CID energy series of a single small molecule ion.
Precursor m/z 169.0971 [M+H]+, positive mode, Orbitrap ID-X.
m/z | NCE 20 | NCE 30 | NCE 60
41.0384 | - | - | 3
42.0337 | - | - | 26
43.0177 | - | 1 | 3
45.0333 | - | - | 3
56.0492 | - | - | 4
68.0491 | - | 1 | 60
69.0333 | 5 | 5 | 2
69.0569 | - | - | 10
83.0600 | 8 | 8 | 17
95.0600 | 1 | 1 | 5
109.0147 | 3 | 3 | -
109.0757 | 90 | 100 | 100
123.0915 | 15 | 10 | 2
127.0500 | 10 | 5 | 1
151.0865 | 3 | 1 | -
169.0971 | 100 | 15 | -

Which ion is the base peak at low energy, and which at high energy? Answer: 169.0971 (C8H13N2O2+) and 109.0757 (C6H9N2+), respectively.
Determine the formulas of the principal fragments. 123.0915 C7H11N2+; 109.0757 C6H9N2+; 83.0600 C4H7N2+. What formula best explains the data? C8H12N2O2. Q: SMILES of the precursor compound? Cc1n[nH]c(C)c1CCC(=O)O.
